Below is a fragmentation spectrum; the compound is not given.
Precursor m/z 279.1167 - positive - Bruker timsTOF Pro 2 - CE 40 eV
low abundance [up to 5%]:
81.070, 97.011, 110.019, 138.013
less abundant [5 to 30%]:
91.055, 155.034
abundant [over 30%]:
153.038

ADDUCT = [M+H]+
FORMULA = C14H18N2O2S
GROUPS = amide; thiophene
SMILES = CCc1cc(C(=O)N(C)Cc2cc(C)on2)sc1C
NAME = 4-ethyl-N,5-dimethyl-N-[(5-methyl-1,2-oxazol-3-yl)methyl]thiophene-2-carboxamide
